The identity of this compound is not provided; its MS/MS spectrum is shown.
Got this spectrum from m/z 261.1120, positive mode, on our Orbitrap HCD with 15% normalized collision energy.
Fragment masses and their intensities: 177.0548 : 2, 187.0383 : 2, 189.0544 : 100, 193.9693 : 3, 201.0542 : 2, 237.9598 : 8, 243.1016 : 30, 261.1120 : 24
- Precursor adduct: [M+H]+
- State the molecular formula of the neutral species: C15H16O4
- Write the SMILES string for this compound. COc1ccc2ccc(=O)oc2c1CC(=O)C(C)C
- Proper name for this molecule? Isomeranzin
